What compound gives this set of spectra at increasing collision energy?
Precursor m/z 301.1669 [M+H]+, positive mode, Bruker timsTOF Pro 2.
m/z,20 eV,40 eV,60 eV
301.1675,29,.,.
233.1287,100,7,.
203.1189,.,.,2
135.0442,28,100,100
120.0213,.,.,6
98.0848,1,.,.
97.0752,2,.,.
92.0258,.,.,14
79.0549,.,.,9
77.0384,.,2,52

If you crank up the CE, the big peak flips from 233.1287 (C13H17N2O2+) to 135.0442 (C8H7O2+).
Q: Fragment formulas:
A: 233.1287 C13H17N2O2+, 135.0442 C8H7O2+, 92.0258 C4H2N3+, 77.0384 C6H5+
Q: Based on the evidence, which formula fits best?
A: C16H20N4O2
Q: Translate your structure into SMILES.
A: COc1ccccc1C(=O)N1CCN(C)C(c2ncc[nH]2)C1
Q: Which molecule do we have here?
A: 2-(1H-imidazol-2-yl)-4-(2-methoxybenzoyl)-1-methylpiperazine
